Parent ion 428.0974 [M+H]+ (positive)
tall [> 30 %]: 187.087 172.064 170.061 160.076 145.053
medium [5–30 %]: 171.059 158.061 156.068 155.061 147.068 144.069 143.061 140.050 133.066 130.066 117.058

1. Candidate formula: C21H22BrN3O2
2. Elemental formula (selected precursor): C21H23BrN3O2+
3. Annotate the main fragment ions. 187.087 C11H11N2O+, 172.064 C10H8N2O+, 160.076 C10H10NO+
4. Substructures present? methoxy, tertiary amine, benzene ring, morpholine, pyrazole, aryl bromide
5. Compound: 2-(2-bromophenyl)-4-{[3-(4-methoxyphenyl)-1H-pyrazol-4-yl]methyl}morpholine
6. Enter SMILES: COc1ccc(-c2n[nH]cc2CN2CCOC(c3ccccc3Br)C2)cc1
7. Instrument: Bruker timsTOF Pro 2
8. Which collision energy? 60 eV
9. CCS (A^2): 187.2
